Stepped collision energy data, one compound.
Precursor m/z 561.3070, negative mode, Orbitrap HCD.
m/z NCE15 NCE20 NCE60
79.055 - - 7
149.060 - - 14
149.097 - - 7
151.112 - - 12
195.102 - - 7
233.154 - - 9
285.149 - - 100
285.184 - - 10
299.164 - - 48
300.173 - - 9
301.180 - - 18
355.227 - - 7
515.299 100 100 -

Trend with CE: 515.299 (C30H43O7-) dominant early, 285.149 (C18H21O3-) dominant late.
Adduct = [M+HCOO]-
Fragments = 515.299 C30H43O7-; 301.180 C19H25O3-; 299.164 C19H23O3-; 285.184 C19H25O2-; 285.149 C18H21O3-; 151.112 C10H15O-; 149.060 C9H9O2-
Formula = C30H44O7
Name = Ganoderic acid A
Smiles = CC(CC(=O)CC(C)C1CC(O)C2(C)C3=C(C(=O)CC12C)C1(C)CCC(=O)C(C)(C)C1CC3O)C(=O)O
Main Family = Ganodermataceae
